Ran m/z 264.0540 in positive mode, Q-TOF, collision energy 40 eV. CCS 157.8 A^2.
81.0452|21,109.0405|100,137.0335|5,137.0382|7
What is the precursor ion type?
[M+H]+
Possible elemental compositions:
C12H10ClN3O2 (+2.2 ppm), C10H9N5O2S (-3.7 ppm), C7H10ClF4N3O (+7.1 ppm), C8H16Cl2FNO3 (-9.1 ppm), C8H14N3O3PS (-10.0 ppm); 32 CHNOPSFCl formulas within 10 ppm
What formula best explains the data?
C12H10ClN3O2
Deduced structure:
O=C(Cn1ncccc1=O)Nc1cccc(Cl)c1
